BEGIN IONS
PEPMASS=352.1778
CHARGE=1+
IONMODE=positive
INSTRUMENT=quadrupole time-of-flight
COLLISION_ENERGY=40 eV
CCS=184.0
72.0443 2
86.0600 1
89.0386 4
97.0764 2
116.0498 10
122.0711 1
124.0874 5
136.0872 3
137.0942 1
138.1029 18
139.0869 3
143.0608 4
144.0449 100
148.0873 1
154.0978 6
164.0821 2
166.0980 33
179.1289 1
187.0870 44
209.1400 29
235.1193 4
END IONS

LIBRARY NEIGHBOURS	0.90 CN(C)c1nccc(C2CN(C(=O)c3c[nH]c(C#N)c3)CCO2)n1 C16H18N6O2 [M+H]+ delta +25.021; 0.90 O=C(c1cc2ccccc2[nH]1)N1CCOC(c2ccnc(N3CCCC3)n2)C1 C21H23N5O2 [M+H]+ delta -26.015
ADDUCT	[M+H]+
FORMULA	C19H21N5O2
FRAGMENTS	209.1400 C10H17N4O+; 187.0870 C11H11N2O+; 166.0980 C8H12N3O+; 154.0978 C7H12N3O+; 144.0449 C9H6NO+; 138.1029 C7H12N3+; 124.0874 C6H10N3+; 116.0498 C8H6N+
GROUPS	amide; benzene ring; indole; morpholine; pyrimidine
SMILES	CN(C)c1nccc(C2CN(C(=O)c3cc4ccccc4[nH]3)CCO2)n1
